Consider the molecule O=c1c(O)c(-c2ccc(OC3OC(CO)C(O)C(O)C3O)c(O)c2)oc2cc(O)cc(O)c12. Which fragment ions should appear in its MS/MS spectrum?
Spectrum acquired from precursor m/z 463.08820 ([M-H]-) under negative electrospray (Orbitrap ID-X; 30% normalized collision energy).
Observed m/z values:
FAINT, 0-5%:
178.99840	151.00369 [C7H3O4-]	316.02057
MODERATE, 5-30%:
300.02570 [C15H8O7-]
INTENSE, 30-100%:
301.03360 [C15H9O7-]	255.06509 [C15H11O4-]
